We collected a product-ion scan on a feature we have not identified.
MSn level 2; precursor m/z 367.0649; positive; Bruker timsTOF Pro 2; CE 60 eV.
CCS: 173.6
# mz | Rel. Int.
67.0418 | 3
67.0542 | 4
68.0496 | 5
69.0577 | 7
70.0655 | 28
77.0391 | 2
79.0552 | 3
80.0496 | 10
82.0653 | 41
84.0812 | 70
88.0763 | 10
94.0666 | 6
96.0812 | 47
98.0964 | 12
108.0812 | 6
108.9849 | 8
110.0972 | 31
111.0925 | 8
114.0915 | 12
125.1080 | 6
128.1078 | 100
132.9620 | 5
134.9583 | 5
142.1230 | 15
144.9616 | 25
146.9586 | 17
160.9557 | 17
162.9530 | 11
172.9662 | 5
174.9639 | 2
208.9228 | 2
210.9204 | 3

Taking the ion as [M+H]+, the neutral mass is 367.0649 - 1.0073 = 366.0576 Da.
Mass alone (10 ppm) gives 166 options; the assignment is C14H20Cl2N2O3S, error +1.2 ppm, RDBE 5.
Formulas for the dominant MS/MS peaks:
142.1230 C8H16NO+, loss of C6H5Cl2NO2S
128.1078 C7H14NO+, loss of C7H7Cl2NO2S
110.0972 C7H12N+, loss of C7H9Cl2NO3S
96.0812 C6H10N+, loss of C8H11Cl2NO3S
84.0812 C5H10N+, loss of C9H11Cl2NO3S
82.0653 C5H8N+, loss of C9H13Cl2NO3S
70.0655 C4H8N+, loss of C10H13Cl2NO3S; pyrrolinium (proline/pyrrolidine immonium)
Substructure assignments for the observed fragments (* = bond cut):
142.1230 *CC1CCCN1CCOC
128.1078 *C1CCCN1CCOC
110.0972 *CCN1CCCC1C*
70.0655 *C1CCCN1*
ID: COCCN1CCCC1CNS(=O)(=O)c1c(Cl)cccc1Cl  FORMULA: C14H20Cl2N2O3S
Remember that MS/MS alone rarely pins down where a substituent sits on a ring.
